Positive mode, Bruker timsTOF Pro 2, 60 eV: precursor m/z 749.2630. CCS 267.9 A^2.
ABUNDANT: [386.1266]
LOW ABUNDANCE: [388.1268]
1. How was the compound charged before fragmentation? [2M+Na]+
2. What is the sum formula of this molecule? C16H21N5O3S
3. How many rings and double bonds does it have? 9
